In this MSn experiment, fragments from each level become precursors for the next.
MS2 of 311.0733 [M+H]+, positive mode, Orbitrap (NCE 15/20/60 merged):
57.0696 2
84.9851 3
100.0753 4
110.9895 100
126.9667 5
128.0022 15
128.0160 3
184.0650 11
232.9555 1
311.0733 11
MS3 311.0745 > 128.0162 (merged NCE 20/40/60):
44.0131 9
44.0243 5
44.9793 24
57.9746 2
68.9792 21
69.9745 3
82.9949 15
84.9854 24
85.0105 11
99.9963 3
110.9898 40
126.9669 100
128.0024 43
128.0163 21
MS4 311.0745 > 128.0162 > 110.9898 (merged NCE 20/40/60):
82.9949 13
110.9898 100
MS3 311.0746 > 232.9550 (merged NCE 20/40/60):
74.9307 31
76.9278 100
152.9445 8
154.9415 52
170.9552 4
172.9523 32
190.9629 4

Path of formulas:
C11H15N6OS2+ -(C6H9N5S)-> C5H6NOS+ -(H3N)-> C5H3OS+
Question: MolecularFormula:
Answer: C11H14N6OS2
Question: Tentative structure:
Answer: CCCCn1nnc(NC(=S)NC(=O)c2cccs2)n1
